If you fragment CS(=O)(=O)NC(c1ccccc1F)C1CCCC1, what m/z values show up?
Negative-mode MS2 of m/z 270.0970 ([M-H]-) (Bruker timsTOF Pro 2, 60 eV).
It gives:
data <- data.frame(mz_array = c(63.963, 75.024, 78.986, 95.031),
  intensity_array = c(20.6, 100.0, 35.1, 18.3))
CCS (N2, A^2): 160.6
